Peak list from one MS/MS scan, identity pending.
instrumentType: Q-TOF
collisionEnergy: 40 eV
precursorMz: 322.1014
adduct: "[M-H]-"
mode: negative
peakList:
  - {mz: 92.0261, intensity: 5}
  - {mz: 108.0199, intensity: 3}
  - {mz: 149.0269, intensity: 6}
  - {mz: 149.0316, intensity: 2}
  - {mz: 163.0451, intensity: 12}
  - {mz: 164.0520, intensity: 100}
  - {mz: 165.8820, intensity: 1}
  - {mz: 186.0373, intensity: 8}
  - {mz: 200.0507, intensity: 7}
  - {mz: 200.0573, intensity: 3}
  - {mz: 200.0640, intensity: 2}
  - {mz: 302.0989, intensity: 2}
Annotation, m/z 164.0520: C9H7FNO-
Suggest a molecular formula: C15H15F2N3O3
What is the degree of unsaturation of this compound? 9
In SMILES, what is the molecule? c1(F)cccc(F)c1C(C)C(=O)Nc1cc(C(=O)OCC)n[nH]1
